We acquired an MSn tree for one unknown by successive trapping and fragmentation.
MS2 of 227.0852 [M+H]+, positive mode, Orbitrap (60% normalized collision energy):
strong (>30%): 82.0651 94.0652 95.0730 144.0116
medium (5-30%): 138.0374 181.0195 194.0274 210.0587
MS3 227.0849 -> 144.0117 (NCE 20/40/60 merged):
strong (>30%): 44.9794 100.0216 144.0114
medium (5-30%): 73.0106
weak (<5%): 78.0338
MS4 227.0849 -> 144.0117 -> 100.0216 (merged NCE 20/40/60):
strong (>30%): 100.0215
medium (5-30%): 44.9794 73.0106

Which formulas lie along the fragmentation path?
C10H15N2O2S+ -(C5H9N)-> C5H6NO2S+ -(CO2)-> C4H6NS+
- Molecular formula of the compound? C10H14N2O2S
- Elucidated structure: Cc1nc(C2CCNCC2)sc1C(=O)O
